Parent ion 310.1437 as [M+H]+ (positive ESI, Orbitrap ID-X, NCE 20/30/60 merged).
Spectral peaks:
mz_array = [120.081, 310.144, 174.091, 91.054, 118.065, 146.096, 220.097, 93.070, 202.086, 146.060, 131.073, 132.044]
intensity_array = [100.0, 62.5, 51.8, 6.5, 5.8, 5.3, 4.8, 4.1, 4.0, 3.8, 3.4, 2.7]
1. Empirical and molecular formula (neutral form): C19H19NO3
2. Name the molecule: 4-methylphenyl 1-(4-methylphenyl)-5-oxopyrrolidine-3-carboxylate
3. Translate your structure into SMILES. Cc1ccc(OC(=O)C2CC(=O)N(c3ccc(C)cc3)C2)cc1
